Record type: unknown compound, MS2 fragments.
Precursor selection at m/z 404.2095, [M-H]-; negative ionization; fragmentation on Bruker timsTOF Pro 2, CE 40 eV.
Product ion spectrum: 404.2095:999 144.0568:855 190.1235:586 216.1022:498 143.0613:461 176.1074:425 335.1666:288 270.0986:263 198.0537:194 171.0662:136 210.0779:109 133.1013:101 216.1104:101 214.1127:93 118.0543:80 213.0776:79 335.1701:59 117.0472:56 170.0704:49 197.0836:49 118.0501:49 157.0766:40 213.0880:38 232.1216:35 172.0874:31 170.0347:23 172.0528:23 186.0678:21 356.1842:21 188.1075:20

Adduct [M-H]- -> M = 404.2095 + 1.0073 = 405.2168 Da
Mass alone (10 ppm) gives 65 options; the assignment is C23H27N5O2, error +0.7 ppm, RDBE 13.
Key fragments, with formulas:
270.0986 C13H12N5O2-, loss of C10H14
216.1022 C13H14NO2-, loss of C10H12N4
210.0779 C11H8N5-, loss of C12H18O2
190.1235 C12H16NO-, loss of C11H10N4O
176.1074 C11H14NO-, loss of C12H12N4O
171.0662 C9H7N4-, loss of C14H19NO2
144.0568 C8H6N3-, loss of C15H20N2O2
143.0613 C9H7N2-, loss of C14H19N3O2
133.1013 C10H13-, loss of C13H13N5O2
Explained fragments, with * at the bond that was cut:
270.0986 *C(=O)NCC(=O)NC(C)c1ccc(-n2cncn2)cc1
216.1022 *C(=O)CNC(=O)c1ccc(C(C)(C)C)cc1
190.1235 *CNC(=O)c1ccc(C(C)(C)C)cc1
176.1074 *NC(=O)c1ccc(C(C)(C)C)cc1
The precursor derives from 2-[(4-tert-butylphenyl)formamido]-N-{1-[4-(1H-1,2,4-triazol-1-yl)phenyl]ethyl}acetamide (C23H27N5O2), SMILES CC(NC(=O)CNC(=O)c1ccc(C(C)(C)C)cc1)c1ccc(-n2cncn2)cc1.
Configuration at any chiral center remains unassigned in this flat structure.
